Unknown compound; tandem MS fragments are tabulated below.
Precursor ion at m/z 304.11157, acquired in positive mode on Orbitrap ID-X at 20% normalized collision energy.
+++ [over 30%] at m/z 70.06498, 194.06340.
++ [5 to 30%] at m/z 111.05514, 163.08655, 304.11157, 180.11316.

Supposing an [M+H]+ ion, M works out to 304.11157 - 1.0073 = 303.1043 Da.
Note: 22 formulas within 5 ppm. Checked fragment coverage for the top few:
C7H19ClFN7OS -0.5 ppm, 93%
C15H17N3O2S +0.5 ppm, 100%
C12H18FN3O3S -3.3 ppm, 100%
C12H15F2N3O4 +4.1 ppm, 76%
C13H22NO3PS -5.0 ppm, 84%
Rather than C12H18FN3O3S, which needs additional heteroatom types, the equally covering C15H17N3O2S is selected (+0.5 ppm, RDBE 9).
What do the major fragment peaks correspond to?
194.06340 C10H12NOS+, loss of C5H6N2O
180.11316 C9H14N3O+, loss of C6H4OS
163.08655 C9H11N2O+, loss of C6H7NOS
111.05514 C5H7N2O+, loss of C10H11NOS
70.06498 C4H8N+, loss of C11H10N2O2S; pyrrolinium (proline/pyrrolidine immonium)
Candidate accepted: Cc1ccc(OC2CCN(C(=O)Cc3cccs3)C2)nn1, C15H17N3O2S.
